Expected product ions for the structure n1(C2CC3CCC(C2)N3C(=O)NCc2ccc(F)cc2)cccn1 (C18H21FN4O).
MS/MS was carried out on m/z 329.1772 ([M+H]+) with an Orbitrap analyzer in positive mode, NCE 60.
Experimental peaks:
LOW ABUNDANCE [up to 5%]: m/z 55.054 77.038 82.065 95.060 105.044 136.076 161.107
LESS ABUNDANT [5 to 30%]: m/z 67.054 68.049 95.049 109.044 204.113
ABUNDANT [over 30%]: m/z 69.044 91.054 93.069 110.096
